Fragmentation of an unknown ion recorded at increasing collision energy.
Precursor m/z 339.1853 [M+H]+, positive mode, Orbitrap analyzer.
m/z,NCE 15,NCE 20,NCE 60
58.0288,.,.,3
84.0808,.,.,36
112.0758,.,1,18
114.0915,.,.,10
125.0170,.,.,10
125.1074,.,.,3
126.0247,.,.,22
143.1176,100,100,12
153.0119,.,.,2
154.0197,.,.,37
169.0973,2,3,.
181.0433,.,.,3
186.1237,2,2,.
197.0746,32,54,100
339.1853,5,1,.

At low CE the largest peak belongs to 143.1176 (C7H15N2O+); by high CE, 197.0746 (C9H13N2OS+) is largest.
1. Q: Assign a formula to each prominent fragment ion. 197.0746 C9H13N2OS+; 154.0197 C6H6N2OS+; 143.1176 C7H15N2O+; 126.0247 C5H6N2S+; 114.0915 C6H12NO+; 112.0758 C6H10NO+; 84.0808 C5H10N+
2. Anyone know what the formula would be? C16H26N4O2S
3. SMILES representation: c1(NC(=O)N2CCCC(C(=O)NC)C2)sc(C)nc1CC(C)C
